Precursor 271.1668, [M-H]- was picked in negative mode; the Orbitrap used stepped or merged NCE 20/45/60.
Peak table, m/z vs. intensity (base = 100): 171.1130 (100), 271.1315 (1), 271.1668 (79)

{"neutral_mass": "272.1736", "formula": "C13H24N2O4", "rdbe": "3", "smiles": "C1CN(C(=O)OC(C)(C)C)CCC1CC(N)C(=O)O"}
